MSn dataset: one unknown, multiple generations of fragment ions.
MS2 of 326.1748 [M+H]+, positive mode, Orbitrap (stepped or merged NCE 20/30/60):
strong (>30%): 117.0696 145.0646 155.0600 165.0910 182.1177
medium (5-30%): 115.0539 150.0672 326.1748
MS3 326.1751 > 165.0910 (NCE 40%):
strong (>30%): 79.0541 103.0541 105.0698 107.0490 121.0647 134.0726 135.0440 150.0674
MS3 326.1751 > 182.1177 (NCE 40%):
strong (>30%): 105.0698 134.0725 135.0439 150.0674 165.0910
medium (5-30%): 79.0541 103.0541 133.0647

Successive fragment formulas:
C20H24NO3+ -(C10H11NO)-> C10H13O2+
C20H24NO3+ -(C10H8O)-> C10H16NO2+
Formula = C20H23NO3
Smiles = COc1ccc(CCNC(=O)C2CC2c2ccccc2)cc1OC
